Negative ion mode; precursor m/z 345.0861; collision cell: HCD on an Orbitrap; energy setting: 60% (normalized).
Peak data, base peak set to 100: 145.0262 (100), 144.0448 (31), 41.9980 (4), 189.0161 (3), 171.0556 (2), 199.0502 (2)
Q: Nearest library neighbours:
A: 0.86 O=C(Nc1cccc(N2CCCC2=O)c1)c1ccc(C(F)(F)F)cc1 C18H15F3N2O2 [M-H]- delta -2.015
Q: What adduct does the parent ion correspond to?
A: [M-H]-
Q: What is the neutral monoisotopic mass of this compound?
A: 346.0929
Q: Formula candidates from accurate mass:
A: C18H13F3N2O2 (+1.3 ppm), C14H23N2O2PS2 (-1.4 ppm), C12H19Cl2F3N4 (-1.5 ppm), C11H20ClFN2O7 (-2.7 ppm), C16H18N4OS2 (+3.4 ppm); 51 CHNOPSFCl formulas within 5 ppm
Q: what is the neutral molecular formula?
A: C18H13F3N2O2
Q: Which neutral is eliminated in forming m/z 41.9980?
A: C17H12F3NO
